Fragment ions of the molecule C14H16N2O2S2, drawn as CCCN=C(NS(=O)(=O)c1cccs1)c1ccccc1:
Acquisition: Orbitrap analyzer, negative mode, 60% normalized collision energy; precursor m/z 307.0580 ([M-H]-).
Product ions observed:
high (>30%): m/z 82.9955 [C4H3S-],96.9985
mid (5-30%): m/z 146.9572
